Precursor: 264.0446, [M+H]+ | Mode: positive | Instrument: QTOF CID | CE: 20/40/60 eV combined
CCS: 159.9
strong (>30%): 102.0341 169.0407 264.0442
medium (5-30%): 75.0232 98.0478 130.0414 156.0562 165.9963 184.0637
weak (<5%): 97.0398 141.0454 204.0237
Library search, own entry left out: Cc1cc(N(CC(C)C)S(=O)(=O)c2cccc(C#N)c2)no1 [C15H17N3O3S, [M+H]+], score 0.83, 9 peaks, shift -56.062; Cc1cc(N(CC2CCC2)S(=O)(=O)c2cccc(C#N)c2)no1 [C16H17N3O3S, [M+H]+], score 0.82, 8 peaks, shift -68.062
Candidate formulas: C11H9N3O3S (+3.3 ppm), C7H8F2N5O2P (-4.0 ppm), C8H7F2N3O5 (+7.4 ppm), C11H12ClF2NS (+10.0 ppm); 38 CHNOPSFCl formulas within 10 ppm
Proposed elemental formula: C11H9N3O3S
Which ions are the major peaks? 204.0237 C9H6N3OS+, 165.9963 C7H4NO2S+, 102.0341 C7H4N+, 98.0478 C4H6N2O+, 97.0398 C4H5N2O+, 75.0232 C6H3+
Structure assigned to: 3-cyano-N-(5-methyl-1,2-oxazol-3-yl)benzene-1-sulfonamide
Which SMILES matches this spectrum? Cc1cc(NS(=O)(=O)c2cccc(C#N)c2)no1
